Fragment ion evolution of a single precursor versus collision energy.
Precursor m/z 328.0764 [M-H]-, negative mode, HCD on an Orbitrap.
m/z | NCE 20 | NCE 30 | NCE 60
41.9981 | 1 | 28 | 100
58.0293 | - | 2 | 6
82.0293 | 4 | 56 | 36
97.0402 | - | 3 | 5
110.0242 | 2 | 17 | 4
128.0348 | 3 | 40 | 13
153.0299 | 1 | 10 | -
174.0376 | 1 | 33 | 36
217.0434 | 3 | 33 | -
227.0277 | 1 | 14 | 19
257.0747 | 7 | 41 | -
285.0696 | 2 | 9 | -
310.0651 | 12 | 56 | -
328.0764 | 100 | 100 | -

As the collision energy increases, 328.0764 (C16H14N3O3S-) gives way to 41.9981 (CNO-) as the dominant ion.
Based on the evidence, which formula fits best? C16H15N3O3S
Tentative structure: Cc1nc(-c2cccs2)ccc1C(=O)NC1CCC(=O)NC1=O
